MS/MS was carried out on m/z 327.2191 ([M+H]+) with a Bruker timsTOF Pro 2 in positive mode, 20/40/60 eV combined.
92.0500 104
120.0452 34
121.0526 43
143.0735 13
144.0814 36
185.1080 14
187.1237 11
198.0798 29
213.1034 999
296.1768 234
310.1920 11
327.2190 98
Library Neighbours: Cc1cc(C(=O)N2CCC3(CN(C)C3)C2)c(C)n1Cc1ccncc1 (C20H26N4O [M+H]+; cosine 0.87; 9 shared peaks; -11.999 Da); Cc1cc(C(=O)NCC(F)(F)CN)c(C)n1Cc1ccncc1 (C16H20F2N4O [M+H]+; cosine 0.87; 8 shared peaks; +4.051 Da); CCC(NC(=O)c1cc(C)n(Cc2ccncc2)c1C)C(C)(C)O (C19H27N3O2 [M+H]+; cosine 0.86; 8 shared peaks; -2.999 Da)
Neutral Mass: 326.2107
Formula: C19H26N4O
Fragments: 296.1768 C18H22N3O+; 213.1034 C13H13N2O+; 120.0452 C7H6NO+; 92.0500 C6H6N+
Smiles: Cc1cc(C(=O)N(C)C(CN)C2CC2)c(C)n1Cc1ccncc1
